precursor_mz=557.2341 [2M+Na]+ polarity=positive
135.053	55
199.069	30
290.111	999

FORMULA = C12H17N3O4
SMILES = c1(C)cc(C(=O)N2CCCC2(COC)C(N)=O)on1
INSTRUMENT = Bruker timsTOF Pro 2
COLLISION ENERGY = 60 eV
CCS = 228.1
